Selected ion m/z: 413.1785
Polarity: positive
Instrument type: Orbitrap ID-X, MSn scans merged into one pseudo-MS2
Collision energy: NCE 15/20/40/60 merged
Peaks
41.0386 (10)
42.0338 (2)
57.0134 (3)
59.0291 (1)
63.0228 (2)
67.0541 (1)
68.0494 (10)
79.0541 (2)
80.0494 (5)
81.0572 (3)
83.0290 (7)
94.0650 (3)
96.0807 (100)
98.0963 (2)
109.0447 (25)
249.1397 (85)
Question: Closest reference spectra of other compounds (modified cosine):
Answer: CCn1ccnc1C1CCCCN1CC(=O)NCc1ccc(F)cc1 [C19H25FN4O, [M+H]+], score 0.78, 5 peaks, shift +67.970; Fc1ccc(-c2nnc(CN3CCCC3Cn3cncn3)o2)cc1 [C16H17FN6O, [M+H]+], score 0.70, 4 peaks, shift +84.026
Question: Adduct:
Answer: [M+H]+
Question: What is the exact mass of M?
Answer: 412.1711
Question: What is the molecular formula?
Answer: C22H22F2N4O2
Question: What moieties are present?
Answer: amide; tertiary amine; benzene ring; piperidine; aryl fluoride
Question: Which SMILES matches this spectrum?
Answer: c1cc(F)ccc1CNC(=O)CN1CCCCC1c1nc(-c2ccc(F)cc2)no1
Question: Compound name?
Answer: 2-{2-[3-(4-FLUOROPHENYL)-1,2,4-OXADIAZOL-5-YL]PIPERIDIN-1-YL}-N-[(4-FLUOROPHENYL)METHYL]ACETAMIDE
